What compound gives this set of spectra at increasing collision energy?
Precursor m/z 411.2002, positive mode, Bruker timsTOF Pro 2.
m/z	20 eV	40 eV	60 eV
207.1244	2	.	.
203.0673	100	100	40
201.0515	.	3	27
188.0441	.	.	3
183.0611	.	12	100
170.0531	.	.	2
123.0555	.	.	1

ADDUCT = [M+H]+
FRAGMENTS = 203.0673 C13H9F2+, 201.0515 C13H7F2+
FORMULA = C23H24F2N4O
SMILES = Cc1cc(C(=O)N2CCN(C(c3ccc(F)cc3)c3ccc(F)cc3)CC2)nn1C
NAME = 1-[bis(4-fluorophenyl)methyl]-4-(1,5-dimethyl-1H-pyrazole-3-carbonyl)piperazine
